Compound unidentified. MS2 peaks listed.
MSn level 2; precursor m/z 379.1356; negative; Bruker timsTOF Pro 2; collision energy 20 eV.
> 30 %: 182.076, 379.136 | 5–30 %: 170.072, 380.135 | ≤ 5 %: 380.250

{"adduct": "[M-H]-", "formula": "C19H20N6OS", "smiles": "O=C(Nc1cnc(-c2ccccc2)nc1)N1CCC(Nc2nccs2)CC1", "name": "N-(2-phenylpyrimidin-5-yl)-4-[(1,3-thiazol-2-yl)amino]piperidine-1-carboxamide"}
